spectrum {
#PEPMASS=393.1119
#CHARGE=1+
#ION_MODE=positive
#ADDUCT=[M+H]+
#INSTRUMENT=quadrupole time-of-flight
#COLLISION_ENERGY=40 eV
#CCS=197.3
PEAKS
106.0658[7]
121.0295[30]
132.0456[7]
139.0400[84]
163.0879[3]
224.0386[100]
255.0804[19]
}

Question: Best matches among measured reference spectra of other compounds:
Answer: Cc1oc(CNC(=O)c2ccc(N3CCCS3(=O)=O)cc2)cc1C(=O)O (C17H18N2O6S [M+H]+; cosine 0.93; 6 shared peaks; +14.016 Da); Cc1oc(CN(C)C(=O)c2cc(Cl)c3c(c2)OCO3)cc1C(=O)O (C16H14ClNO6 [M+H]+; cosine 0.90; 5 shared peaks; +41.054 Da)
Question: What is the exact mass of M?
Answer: 392.1042
Question: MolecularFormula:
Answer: C18H20N2O6S
Question: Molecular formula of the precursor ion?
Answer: C18H21N2O6S+
Question: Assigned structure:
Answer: Cc1oc(CN(C)C(=O)c2ccc(N3CCCS3(=O)=O)cc2)cc1C(=O)O
